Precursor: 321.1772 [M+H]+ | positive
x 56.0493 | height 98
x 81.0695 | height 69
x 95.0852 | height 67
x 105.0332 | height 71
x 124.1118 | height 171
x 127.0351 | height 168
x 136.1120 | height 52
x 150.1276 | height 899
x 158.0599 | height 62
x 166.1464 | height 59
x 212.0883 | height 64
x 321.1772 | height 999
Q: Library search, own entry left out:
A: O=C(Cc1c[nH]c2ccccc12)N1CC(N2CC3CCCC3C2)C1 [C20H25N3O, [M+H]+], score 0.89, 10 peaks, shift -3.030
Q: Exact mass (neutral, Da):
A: 320.1700
Q: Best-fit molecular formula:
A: C18H22F2N2O
Q: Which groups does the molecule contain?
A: amide, tertiary amine, benzene ring, pyrrolidine, aryl fluoride
Q: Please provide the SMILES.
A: O=C(Cc1ccc(F)cc1F)N1CC(N2CC3CCCC3C2)C1
Q: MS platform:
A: Orbitrap ID-X
Q: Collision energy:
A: NCE 20/30/60 merged
